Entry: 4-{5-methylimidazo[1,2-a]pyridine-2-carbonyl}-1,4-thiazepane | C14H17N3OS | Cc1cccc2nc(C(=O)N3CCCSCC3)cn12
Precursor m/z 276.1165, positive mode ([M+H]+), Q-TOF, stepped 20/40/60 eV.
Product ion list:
276.117 660 = C14H18N3OS+, 177.066 37, 159.056 999 = C9H7N2O+, 131.061 390 = C8H7N2+, 105.049 24, 104.050 193, 103.030 78, 78.035 35 = C5H4N+, 77.039 57
CCS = 164.2
